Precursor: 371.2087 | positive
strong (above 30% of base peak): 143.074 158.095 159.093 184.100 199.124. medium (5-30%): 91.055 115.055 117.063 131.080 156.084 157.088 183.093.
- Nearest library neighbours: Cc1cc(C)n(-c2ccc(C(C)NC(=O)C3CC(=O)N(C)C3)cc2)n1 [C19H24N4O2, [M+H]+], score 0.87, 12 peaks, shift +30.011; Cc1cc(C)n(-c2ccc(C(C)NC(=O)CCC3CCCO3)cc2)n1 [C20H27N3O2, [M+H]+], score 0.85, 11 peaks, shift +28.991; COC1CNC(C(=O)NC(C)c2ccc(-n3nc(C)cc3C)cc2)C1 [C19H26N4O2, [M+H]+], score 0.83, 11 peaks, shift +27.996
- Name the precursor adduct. [M+H]+
- Neutral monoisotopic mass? 370.2005
- what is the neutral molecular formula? C20H26N4O3
- Are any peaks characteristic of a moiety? 91.055 = benzyl/tropylium
- Predicted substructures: amide, alcohol, benzene ring, pyrrolidine, pyrazole
- Which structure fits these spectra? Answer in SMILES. CC(=O)N1CC(O)CC1C(=O)NC(C)c1ccc(-n2nc(C)cc2C)cc1
- Instrument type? Bruker timsTOF Pro 2
- Energy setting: 60 eV
- Collision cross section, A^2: 181.8
